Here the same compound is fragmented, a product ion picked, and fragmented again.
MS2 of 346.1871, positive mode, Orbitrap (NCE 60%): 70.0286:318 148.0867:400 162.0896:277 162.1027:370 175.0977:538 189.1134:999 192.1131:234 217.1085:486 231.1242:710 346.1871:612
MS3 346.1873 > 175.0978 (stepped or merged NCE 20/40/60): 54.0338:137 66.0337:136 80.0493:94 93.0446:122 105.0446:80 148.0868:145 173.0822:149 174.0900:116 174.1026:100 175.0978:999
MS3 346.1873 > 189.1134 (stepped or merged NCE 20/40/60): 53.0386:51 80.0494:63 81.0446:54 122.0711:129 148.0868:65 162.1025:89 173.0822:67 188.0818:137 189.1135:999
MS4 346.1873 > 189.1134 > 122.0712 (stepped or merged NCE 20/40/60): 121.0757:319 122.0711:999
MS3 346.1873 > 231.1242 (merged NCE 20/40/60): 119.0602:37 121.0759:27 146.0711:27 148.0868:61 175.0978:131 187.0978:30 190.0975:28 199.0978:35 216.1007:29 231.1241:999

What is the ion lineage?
C17H24N5O3+ -(C8H13NO3)-> C9H11N4+
C17H24N5O3+ -(C7H11NO3)-> C10H13N4+
C17H24N5O3+ -(C5H9NO2)-> C12H15N4O+
Question: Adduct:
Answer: [M+H]+
Question: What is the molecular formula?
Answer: C17H23N5O3
Question: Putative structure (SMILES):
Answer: Cc1cc(N2CCOC(C(=O)N3CCOCC3)C2)n2nc(C)cc2n1
